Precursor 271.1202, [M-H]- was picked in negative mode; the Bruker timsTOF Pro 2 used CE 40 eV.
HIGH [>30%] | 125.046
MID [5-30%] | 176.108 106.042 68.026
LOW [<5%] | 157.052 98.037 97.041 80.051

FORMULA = C14H16N4O2
RDBE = 9
SMILES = c1ccc2c(c1)CC(C(C)N(C)C(=O)c1c[nH]nn1)O2
